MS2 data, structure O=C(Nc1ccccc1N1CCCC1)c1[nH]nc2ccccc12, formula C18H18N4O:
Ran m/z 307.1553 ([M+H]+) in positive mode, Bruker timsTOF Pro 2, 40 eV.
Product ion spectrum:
- 89.0385: 2 = C7H5+
- 90.0339: 4 = C6H4N+
- 117.0449: 5 = C7H5N2+
- 119.0608: 8 = C7H7N2+
- 121.0766: 2 = C7H9N2+
- 131.0608: 37 = C8H7N2+
- 145.0402: 100 = C8H5N2O+
- 147.0559: 6 = C8H7N2O+
- 159.0922: 4 = C10H11N2+
- 161.1080: 18 = C10H13N2+
- 163.1233: 15 = C10H15N2+
- 171.0922: 2 = C11H11N2+
- 247.0985: 3 = C15H11N4+
- 261.1135: 7 = C16H13N4+
- 289.1452: 7 = C18H17N4+
CCS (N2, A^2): 171.9
